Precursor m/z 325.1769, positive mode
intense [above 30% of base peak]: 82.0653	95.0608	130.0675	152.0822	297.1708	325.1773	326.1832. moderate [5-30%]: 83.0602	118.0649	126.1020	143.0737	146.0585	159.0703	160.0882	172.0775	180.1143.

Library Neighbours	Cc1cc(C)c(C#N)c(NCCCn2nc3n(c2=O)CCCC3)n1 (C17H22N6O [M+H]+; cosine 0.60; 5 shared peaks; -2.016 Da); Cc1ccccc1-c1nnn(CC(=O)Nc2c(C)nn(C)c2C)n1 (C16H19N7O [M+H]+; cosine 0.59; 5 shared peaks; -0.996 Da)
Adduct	[M+H]+
Formula	C17H20N6O
Precursor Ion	C17H21N6O+
Fragments	160.0882 C9H10N3+; 152.0822 C7H10N3O+; 126.1020 C6H12N3+; 95.0608 C5H7N2+; 83.0602 C4H7N2+
Smiles	CCc1ccccc1-n1cc(C(=O)N(C)CCc2c[nH]cn2)nn1
Instrument	Bruker timsTOF Pro 2
Collision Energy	stepped 20/40/60 eV
Ccs	184.7
